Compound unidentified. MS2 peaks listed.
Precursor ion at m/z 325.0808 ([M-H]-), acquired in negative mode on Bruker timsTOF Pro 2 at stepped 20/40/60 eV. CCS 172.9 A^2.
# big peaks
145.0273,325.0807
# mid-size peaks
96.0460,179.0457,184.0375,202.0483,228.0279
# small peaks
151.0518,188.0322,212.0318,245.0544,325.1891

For [M-H]- the neutral molecule weighs 325.0808 + 1.0073 = 326.0881.
82 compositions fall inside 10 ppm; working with C15H13F3N2O3 (+0.8 ppm; RDBE 9).
Product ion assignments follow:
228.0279 C10H5F3NO2-, loss of C5H7NO
202.0483 C9H7F3NO-, loss of C6H5NO2
179.0457 C8H7N2O3-, loss of C7H5F3
145.0273 C7H4F3-, loss of C8H8N2O3
96.0460 C5H6NO-, loss of C10H6F3NO2
Cleaved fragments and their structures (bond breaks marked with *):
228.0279 *C(=O)CNC(=O)c1ccc(C(F)(F)F)cc1
202.0483 *CNC(=O)c1ccc(C(F)(F)F)cc1
179.0457 *C(=O)NCC(=O)NCc1ccco1
145.0273 *c1ccc(C(F)(F)F)cc1
Conclusion: N-[(furan-2-yl)methyl]-2-{[4-(trifluoromethyl)phenyl]formamido}acetamide, C15H13F3N2O3, O=C(CNC(=O)c1ccc(C(F)(F)F)cc1)NCc1ccco1.
